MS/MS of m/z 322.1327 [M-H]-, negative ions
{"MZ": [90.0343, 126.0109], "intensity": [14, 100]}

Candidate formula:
C16H22ClN3O2
What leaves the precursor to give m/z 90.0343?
C10H17ClN2O2
Resolved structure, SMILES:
C1CCC1(CNC(=O)Nc1ccccc1Cl)N1CCOCC1
MS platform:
Orbitrap ID-X
Which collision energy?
NCE 60%
